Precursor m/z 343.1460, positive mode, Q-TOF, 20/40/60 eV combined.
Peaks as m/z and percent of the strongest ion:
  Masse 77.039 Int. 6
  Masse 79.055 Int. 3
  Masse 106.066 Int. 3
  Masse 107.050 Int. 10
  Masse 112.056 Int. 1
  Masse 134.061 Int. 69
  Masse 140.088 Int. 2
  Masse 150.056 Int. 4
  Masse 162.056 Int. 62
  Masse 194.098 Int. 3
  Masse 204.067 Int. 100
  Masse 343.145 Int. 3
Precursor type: [M+H]+
Formula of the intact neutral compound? C19H19FN2O3
Does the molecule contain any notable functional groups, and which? amide; lactam; benzene ring; aryl fluoride
Candidate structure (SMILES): CCN(C(=O)CCN1C(=O)COc2ccccc21)c1cccc(F)c1
